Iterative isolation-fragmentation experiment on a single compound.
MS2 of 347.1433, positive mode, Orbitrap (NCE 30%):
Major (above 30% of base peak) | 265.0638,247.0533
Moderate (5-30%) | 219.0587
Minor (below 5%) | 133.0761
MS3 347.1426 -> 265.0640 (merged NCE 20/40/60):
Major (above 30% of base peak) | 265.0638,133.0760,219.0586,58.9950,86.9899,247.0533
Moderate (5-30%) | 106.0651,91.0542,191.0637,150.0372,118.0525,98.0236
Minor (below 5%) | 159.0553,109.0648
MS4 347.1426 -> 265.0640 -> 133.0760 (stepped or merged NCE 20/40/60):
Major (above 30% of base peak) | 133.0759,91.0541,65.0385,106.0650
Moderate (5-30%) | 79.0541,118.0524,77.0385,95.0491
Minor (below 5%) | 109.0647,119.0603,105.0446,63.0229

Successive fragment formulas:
C18H23N2O3S+ -(C6H10)-> C12H13N2O3S+ -(C4H4O3S)-> C8H9N2+
Adduct: [M+H]+
Formula: C18H22N2O3S
Smiles: Cc1ccc(N=C2SC(CC(=O)O)C(=O)N2C2CCCCC2)cc1
